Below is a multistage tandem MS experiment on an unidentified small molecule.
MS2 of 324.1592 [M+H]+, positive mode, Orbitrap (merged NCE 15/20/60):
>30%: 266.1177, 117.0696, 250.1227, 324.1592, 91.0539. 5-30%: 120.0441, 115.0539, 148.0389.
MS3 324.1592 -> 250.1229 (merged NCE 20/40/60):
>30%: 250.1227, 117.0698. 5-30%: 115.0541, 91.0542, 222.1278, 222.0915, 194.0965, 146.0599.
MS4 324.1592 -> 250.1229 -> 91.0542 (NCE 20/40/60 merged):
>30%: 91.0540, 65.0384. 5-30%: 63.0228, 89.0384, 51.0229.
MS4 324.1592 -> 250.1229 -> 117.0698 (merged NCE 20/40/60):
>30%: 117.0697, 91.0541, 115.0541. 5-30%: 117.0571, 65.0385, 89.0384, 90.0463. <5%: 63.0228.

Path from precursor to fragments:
C20H22NO3+ -(C3H6O2)-> C17H16NO+ -(C10H9NO)-> C7H7+
C20H22NO3+ -(C3H6O2)-> C17H16NO+ -(C8H7NO)-> C9H9+
Which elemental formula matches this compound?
C20H21NO3
Translate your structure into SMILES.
O=C(Nc1cccc(C2OCCCO2)c1)C1(c2ccccc2)CC1
State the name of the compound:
N-[3-(1,3-dioxan-2-yl)phenyl]-1-phenylcyclopropanecarboxamide
